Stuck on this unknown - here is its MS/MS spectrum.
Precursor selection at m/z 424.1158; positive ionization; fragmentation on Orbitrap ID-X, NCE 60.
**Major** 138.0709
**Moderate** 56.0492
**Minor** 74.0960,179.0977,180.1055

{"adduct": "[M+H]+", "formula": "C19H22FN3O3S2", "smiles": "c1(F)ccccc1N1CCN(S(=O)(=O)c2cc3c(s2)CCN(C(C)=O)C3)CC1", "name": "1-(2-{[4-(2-FLUOROPHENYL)PIPERAZIN-1-YL]SULFONYL}-4H,5H,6H,7H-THIENO[3,2-C]PYRIDIN-5-YL)ETHAN-1-ONE"}
